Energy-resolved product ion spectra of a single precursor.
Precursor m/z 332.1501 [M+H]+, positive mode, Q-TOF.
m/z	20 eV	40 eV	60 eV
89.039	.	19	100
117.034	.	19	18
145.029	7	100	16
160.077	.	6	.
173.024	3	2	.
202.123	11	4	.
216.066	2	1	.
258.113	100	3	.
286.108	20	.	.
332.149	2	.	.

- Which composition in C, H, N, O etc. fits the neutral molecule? C18H21NO5
- Structure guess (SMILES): C(C)OC(=O)C(C)N(CCC)C(=O)c1cc2ccccc2c(=O)o1
